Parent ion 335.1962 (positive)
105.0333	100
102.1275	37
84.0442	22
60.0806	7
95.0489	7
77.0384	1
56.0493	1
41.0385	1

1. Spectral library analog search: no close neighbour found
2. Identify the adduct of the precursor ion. [M+H]+
3. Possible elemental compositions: C18H26N2O4 (-1.0 ppm), C11H23FN8O3 (+3.6 ppm), C18H29ClF2O (+4.3 ppm); 14 CHNOPSFCl formulas within 5 ppm
4. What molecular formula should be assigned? C18H26N2O4
5. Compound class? Amino acids, peptides, and analogues
6. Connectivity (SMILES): CCCN(CCC)C(=O)C(CCC(=O)O)NC(=O)c1ccccc1
7. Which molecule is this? proglumide
8. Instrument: Orbitrap ID-X
9. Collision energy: NCE 60%
